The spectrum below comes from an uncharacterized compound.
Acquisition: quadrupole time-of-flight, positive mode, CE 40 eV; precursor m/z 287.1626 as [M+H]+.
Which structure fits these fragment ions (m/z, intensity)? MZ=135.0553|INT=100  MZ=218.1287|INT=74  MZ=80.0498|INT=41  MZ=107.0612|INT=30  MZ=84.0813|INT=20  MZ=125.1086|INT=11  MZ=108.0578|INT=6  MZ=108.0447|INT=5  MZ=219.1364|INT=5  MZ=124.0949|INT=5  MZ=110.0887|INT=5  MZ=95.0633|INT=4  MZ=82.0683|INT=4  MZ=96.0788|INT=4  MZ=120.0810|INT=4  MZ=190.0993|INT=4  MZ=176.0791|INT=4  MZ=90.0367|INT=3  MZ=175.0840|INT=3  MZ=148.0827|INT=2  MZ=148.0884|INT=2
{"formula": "C14H18N6O", "groups": "amide, pyrrolidine, pyrazole", "smiles": "O=C(c1c[nH]nc1C1CC1)N1CCCC1Cn1ccnn1"}
